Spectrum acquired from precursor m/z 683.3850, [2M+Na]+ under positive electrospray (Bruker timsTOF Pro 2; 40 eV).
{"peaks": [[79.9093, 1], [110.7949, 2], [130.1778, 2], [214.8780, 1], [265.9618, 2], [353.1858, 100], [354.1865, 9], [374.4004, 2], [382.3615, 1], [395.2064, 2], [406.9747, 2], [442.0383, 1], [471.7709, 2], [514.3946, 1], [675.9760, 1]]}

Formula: C16H30N2O3S
Precursor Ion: C32H60N4NaO6S2+
